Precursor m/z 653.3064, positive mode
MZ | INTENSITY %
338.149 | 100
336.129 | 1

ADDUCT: [2M+Na]+
FORMULA: C17H21N3O3
RDBE: 9
INSTRUMENT: Bruker timsTOF Pro 2
COLLISION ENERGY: 40 eV
CCS: 243.3
